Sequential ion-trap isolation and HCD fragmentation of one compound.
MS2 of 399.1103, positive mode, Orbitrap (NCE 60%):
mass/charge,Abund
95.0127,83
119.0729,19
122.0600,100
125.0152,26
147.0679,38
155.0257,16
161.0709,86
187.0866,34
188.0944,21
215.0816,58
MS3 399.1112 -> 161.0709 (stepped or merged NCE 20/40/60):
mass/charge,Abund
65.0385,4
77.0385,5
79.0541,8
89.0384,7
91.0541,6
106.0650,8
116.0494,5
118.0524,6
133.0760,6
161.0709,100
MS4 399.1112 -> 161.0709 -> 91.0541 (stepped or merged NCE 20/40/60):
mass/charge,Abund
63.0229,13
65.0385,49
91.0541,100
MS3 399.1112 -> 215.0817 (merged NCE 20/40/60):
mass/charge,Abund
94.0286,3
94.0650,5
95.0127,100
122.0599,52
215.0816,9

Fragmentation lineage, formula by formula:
C21H20ClN2O4+ -(C12H11ClO3)-> C9H9N2O+ -(C2H2N2O)-> C7H7+
C21H20ClN2O4+ -(C9H9ClO2)-> C12H11N2O2+
Which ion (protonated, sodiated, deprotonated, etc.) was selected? [M+H]+
Molecular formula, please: C21H19ClN2O4
Enter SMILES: o1cccc1C(=O)Nc1ccc(C)c(NC(=O)COc2ccc(Cl)cc2C)c1
